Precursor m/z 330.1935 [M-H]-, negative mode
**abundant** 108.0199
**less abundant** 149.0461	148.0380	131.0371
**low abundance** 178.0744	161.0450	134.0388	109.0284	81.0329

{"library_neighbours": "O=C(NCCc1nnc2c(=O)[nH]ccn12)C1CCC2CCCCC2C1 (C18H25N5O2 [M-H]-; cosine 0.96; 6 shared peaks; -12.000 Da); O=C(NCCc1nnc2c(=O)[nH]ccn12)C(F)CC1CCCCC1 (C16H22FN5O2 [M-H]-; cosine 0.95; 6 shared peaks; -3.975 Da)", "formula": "C17H25N5O2", "smiles": "O=C(CCCC1CCCCC1)NCCc1nnc2c(=O)[nH]ccn12", "name": "4-cyclohexyl-N-(2-{8-oxo-7H,8H-[1,2,4]triazolo[4,3-a]pyrazin-3-yl}ethyl)butanamide", "instrument": "Bruker timsTOF Pro 2", "collision_energy": "60 eV", "ccs": "190.6"}
